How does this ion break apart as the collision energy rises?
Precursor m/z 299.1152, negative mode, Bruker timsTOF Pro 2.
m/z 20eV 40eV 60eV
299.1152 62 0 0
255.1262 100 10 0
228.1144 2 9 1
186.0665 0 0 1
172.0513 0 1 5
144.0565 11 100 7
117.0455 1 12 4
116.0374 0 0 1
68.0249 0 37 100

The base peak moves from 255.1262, C14H15N4O-, at the lowest energy to 68.0249, C2H2N3-, at the highest.
Question: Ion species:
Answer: [M-H]-
Question: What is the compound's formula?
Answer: C15H16N4O3
Question: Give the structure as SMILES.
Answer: O=C(O)C1CCCN(C(=O)c2cccc(-n3cncn3)c2)C1
